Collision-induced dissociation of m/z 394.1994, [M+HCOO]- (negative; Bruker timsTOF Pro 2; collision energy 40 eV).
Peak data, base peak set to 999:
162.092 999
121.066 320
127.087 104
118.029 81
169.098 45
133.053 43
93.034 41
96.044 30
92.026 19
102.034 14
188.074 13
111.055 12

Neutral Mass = 349.2002
Formula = C18H27N3O4
Rdbe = 7
Smiles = CCOc1ccc(C(COC)NC(=O)NC2CCC(=O)N(C)C2)cc1
